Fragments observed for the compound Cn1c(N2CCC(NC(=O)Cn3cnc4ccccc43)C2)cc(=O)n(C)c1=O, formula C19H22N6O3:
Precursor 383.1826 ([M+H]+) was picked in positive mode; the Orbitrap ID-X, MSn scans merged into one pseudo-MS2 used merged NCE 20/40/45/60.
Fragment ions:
208.1082 100
383.1821 65
159.0553 53
131.0603 48
176.0819 46
82.0287 27
119.0603 25
245.1399 25
